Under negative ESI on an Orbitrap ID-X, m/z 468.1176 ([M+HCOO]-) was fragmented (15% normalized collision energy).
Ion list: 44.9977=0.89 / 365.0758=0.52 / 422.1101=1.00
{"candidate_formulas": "C16H26Cl2F3NO4 (+0.7 ppm), C21H21N5OS2 (+1.5 ppm), C12H19ClFN9O5 (+2.9 ppm), C19H25Cl2F2NO3 (+3.4 ppm); 99 CHNOPSFCl formulas within 5 ppm", "formula": "C21H21N5OS2", "rdbe": "14", "smiles": "CC(=O)CSc1nnc(-c2sc3nc(C)cc(C)c3c2N)n1Cc1ccccc1"}
